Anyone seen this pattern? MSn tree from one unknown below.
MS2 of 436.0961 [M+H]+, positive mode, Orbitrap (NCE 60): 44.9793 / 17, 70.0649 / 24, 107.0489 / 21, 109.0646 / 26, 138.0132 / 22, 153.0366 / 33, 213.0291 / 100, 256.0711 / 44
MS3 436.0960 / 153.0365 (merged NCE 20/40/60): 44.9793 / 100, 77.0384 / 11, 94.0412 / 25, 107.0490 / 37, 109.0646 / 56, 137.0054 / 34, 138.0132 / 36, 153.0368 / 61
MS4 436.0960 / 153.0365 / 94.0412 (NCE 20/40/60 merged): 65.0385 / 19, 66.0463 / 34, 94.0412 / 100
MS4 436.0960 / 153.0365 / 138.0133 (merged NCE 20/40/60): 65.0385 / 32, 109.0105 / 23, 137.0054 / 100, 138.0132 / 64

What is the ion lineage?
C20H20F2N3O2S2+, minus C12H11F2N3OS gives C8H9OS+, minus C2H3S gives C6H6O+
C20H20F2N3O2S2+, minus C12H11F2N3OS gives C8H9OS+, minus CH3 gives C7H6OS+
Q: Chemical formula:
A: C20H19F2N3O2S2
Q: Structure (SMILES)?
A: COc1ccc(SCC(=O)N2CCN(c3nc4c(F)cc(F)cc4s3)CC2)cc1
